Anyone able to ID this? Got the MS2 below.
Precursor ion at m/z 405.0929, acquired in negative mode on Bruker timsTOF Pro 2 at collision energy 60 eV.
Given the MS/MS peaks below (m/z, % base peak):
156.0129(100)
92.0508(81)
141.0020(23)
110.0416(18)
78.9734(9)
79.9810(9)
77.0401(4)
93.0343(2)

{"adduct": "[M-H]-", "formula": "C19H19FN2O5S", "smiles": "O=C(O)c1ccc(S(=O)(=O)N2CCC(C(=O)Nc3ccc(F)cc3)CC2)cc1"}
